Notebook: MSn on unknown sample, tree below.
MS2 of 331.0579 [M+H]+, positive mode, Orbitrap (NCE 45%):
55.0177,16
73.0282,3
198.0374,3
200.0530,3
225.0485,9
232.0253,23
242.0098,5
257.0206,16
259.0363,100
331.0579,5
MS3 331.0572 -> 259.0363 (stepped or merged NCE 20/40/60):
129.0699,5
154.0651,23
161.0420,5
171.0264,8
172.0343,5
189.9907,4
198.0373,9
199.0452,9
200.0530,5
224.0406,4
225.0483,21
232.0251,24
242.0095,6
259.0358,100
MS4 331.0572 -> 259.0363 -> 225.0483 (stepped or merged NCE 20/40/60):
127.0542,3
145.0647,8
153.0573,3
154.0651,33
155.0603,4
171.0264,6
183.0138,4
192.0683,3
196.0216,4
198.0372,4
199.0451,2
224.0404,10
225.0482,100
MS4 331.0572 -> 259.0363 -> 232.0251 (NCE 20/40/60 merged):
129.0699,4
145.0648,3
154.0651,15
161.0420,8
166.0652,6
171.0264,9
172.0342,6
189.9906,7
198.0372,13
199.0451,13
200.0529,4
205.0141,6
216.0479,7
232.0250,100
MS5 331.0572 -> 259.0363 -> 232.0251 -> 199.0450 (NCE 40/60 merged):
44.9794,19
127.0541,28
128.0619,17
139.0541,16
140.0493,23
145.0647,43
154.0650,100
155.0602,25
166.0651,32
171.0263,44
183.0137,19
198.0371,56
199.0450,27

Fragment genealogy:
C16H15N2O2S2+ -(C3H4O2)-> C13H11N2S2+ -(H2S)-> C13H9N2S+
C16H15N2O2S2+ -(C3H4O2)-> C13H11N2S2+ -(CHN)-> C12H10NS2+ -(HS)-> C12H9NS+
{"formula": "C16H14N2O2S2", "smiles": "c1cc(C)ccc1-c1csc2ncnc(SCCC(=O)O)c12", "name": "TTP 22"}
